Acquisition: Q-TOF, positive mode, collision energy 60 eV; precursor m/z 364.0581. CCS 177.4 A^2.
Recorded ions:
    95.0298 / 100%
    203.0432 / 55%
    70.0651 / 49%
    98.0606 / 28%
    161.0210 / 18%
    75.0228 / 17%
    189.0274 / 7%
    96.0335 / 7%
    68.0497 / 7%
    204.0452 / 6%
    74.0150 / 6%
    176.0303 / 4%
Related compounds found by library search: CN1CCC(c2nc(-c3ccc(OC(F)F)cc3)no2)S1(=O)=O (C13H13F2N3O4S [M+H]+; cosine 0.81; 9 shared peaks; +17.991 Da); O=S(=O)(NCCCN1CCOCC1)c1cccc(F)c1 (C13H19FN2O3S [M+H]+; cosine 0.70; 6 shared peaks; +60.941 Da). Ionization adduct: [M+H]+. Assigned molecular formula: C13H12F3N3O4S. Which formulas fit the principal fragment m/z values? 203.0432 C8H6F3N2O+, 161.0210 C7H4F3O+, 75.0228 C6H3+, 70.0651 C4H8N+, 68.0497 C4H6N+. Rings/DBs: 8. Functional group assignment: sulfonamide; benzene ring; trifluoromethyl. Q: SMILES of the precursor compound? CN1CCC(c2nc(-c3ccc(OC(F)(F)F)cc3)no2)S1(=O)=O.
